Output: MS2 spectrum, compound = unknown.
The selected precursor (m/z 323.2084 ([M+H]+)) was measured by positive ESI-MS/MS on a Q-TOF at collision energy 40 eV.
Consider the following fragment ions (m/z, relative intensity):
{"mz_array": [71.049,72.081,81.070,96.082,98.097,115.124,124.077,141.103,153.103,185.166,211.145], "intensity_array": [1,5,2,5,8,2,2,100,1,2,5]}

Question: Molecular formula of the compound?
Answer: C16H26N4O3
Question: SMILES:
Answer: Cc1noc(C)c1NC(=O)N1CCCC(CNC(=O)C(C)C)C1
